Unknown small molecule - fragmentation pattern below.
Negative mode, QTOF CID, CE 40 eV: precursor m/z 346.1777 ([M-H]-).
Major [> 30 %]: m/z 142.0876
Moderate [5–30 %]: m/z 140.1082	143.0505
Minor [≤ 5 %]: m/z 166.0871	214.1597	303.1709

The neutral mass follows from [M-H]- as 346.1777 + 1.0073 = 347.1850 Da.
Of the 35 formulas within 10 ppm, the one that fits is C18H25N3O4 (+1.4 ppm, RDBE 8).
Formulas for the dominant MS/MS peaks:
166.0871 C9H12NO2-, loss of C9H12N2O2
143.0505 C10H7O-, loss of C8H17N3O3
142.0876 C7H12NO2-, loss of C11H12N2O2
140.1082 C8H14NO-, loss of C10H10N2O3
With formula C18H25N3O4, the structure that explains the spectrum is c1cccc(C(CC(=O)N2CCCC(C)C2C(=O)O)NC(N)=O)c1C.
